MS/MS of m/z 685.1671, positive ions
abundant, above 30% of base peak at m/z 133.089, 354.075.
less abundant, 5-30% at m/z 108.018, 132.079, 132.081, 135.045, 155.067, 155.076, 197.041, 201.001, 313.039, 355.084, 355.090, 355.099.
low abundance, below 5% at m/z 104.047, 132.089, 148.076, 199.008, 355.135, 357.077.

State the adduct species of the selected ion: [2M+Na]+. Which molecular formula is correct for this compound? C17H17NO4S. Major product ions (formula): 135.045 C8H7O2+, 133.089 C9H11N+, 132.081 C9H10N+. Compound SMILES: C=CCN(c1ccccc1)S(=O)(=O)c1ccc2c(c1)OCCO2. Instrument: Bruker timsTOF Pro 2. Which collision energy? 60 eV. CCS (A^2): 261.9.
